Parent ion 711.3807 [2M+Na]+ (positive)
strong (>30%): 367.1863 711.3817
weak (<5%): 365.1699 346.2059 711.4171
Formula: C17H24N6O2
Rdbe: 9
Instrument: Bruker timsTOF Pro 2
Collision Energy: 20 eV
Ccs: 281.1
